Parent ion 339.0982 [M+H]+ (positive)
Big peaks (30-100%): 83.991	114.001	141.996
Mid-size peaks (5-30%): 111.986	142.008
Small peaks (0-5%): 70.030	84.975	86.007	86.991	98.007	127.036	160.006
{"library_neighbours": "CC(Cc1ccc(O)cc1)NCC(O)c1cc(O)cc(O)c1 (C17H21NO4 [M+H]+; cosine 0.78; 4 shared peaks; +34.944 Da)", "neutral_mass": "338.0901", "formula": "C16H16F2N2O2S", "rdbe": "9", "name": "{4-[4-(3,4-difluorophenyl)piperidine-1-carbonyl]-1,3-thiazol-2-yl}methanol", "smiles": "O=C(c1csc(CO)n1)N1CCC(c2ccc(F)c(F)c2)CC1", "instrument": "Bruker timsTOF Pro 2", "collision_energy": "60 eV", "ccs": "179.6"}
